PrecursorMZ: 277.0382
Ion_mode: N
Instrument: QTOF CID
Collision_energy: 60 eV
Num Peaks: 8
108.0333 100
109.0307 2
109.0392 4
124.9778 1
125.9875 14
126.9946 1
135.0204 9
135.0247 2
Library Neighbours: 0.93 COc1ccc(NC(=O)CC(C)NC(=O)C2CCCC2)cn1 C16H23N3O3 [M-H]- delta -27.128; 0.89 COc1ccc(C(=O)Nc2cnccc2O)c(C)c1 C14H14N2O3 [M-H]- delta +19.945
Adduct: [M-H]-
Candidate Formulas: C11H13ClF2N2S (-0.5 ppm), C13H11ClN2O3 (-1.2 ppm), C6H13F2N2O6P (-8.8 ppm); 49 CHNOPSFCl formulas within 10 ppm
Formula: C13H11ClN2O3
Name: 3-chloro-4-hydroxy-N-(2-methoxypyridin-3-yl)benzamide
Smiles: c1cc(C(=O)Nc2cccnc2OC)cc(Cl)c1O
